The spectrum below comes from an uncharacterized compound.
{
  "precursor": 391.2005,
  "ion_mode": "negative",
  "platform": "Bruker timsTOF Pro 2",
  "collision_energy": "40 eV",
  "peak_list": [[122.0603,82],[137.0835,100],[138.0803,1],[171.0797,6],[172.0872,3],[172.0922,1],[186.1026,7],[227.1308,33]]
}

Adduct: [M-H]-
Formula: C20H24N8O
Smiles: c12nnc(Cc3ccccc3)n1CC(NC(=O)Nc1cnc(N(C)C)nc1)CC2
